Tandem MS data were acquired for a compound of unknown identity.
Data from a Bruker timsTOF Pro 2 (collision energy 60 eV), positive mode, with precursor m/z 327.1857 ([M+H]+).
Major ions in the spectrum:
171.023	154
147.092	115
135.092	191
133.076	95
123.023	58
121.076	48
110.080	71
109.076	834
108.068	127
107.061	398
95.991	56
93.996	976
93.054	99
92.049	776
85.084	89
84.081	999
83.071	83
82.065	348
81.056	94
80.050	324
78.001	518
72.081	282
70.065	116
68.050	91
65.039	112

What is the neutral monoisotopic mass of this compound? 326.1776. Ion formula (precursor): C15H27N4O2S+. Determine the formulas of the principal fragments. 109.076 C6H9N2+, 93.996 CH4NO2S+, 92.049 C6H6N+, 84.081 C5H10N+, 78.001 CH4NOS+. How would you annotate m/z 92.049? C6H6N+. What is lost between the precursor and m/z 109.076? C9H18N2O2S. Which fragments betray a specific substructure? 84.081 = tetrahydropyridinium (piperidine type). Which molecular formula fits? C15H26N4O2S. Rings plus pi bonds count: 5. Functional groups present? sulfonamide, pyridine, piperidine. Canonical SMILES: Cc1cccc(NC2CCN(S(=O)(=O)N(C)C(C)C)CC2)n1. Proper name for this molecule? N-methyl-4-[(6-methylpyridin-2-yl)amino]-N-(propan-2-yl)piperidine-1-sulfonamide.
